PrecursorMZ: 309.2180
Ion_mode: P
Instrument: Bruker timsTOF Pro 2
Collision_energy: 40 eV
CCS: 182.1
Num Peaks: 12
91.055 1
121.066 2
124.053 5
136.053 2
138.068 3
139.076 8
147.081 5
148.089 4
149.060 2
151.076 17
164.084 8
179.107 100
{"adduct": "[M+H]+", "formula": "C17H28N2O3", "smiles": "CCCC(N)CNC(=O)C(C)(C)c1ccc(OC)c(OC)c1", "name": "N-(2-aminopentyl)-2-(3,4-dimethoxyphenyl)-2-methylpropanamide"}
